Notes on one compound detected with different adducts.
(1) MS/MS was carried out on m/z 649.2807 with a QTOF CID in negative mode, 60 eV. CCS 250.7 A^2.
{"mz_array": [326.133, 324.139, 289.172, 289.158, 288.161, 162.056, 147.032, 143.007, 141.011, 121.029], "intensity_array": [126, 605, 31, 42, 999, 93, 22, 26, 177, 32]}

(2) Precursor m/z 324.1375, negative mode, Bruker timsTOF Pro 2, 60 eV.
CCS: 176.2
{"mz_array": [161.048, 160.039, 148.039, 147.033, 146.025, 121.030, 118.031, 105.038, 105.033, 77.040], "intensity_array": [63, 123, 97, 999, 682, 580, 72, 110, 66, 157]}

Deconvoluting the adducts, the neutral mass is 325.1440 from 649.2807 as [2M-H]-; 325.1448 from 324.1375 as [M-H]-.
1. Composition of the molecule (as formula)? C17H24ClNO3
2. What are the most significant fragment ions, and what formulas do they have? from the [2M-H]- precursor, 288.161 C17H22NO3-, 162.056 C9H8NO2-, 141.011 C7H6ClO-
3. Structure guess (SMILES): CC(O)(CNC(=O)Cc1ccc(O)cc1Cl)C1CCCCC1
